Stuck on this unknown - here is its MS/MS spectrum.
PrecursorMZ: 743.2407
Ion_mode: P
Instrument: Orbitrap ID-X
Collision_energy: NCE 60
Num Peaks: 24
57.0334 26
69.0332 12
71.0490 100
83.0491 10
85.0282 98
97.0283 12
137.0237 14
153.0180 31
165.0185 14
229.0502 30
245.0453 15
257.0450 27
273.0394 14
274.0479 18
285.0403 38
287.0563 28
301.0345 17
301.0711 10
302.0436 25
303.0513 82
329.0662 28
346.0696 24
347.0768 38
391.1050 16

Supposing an [M+H]+ ion, M works out to 743.2407 - 1.0073 = 742.2334 Da.
At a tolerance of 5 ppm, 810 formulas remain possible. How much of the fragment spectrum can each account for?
C41H35ClF4N4O3 +0.1 ppm, 100%
C34H38N4O15 +0.1 ppm, 100%
C33H42O19 +1.9 ppm, 100%
Tie-break: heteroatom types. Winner C33H42O19 (+1.9 ppm, RDBE 13); runner-up C34H38N4O15 needs more element kinds.
MS2 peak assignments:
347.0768 C17H15O8+, loss of C16H28O11
303.0513 C15H11O7+, loss of C18H32O12
153.0180 C7H5O4+, loss of C26H38O15; flavonoid A-ring RDA ion (1,3A+)
85.0282 C4H5O2+, loss of C29H38O17
71.0490 C4H7O+, loss of C29H36O18
Give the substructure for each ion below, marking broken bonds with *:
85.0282 *C(C)C(O)C(*)O
The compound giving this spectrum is Troxerutin, C33H42O19, SMILES CC1OC(OCC2OC(Oc3c(-c4ccc(OCCO)c(OCCO)c4)oc4cc(OCCO)cc(O)c4c3=O)C(O)C(O)C2O)C(O)C(O)C1O.
State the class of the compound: Flavonoids / Flavonoid glycosides
